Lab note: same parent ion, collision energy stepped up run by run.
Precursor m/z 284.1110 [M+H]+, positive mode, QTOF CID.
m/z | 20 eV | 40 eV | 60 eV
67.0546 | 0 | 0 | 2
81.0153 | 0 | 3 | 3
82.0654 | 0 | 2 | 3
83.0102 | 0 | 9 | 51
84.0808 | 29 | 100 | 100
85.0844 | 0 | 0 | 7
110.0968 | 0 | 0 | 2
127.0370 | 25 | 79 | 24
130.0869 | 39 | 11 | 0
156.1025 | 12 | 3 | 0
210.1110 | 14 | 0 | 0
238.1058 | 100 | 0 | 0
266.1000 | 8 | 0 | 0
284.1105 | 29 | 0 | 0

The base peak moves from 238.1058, C10H15F3NO2+, at the lowest energy to 84.0808, C5H10N+, at the highest.
Question: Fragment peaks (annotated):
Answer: 238.1058 C10H15F3NO2+; 210.1110 C9H15F3NO+; 156.1025 C8H14NO2+; 130.0869 C6H12NO2+; 127.0370 C4H6F3O+; 84.0808 C5H10N+; 83.0102 C2H2F3+
Question: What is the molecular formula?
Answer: C11H16F3NO4
Question: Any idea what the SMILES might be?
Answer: CC(OCC(F)(F)F)C(=O)N1CCCCC1C(=O)O
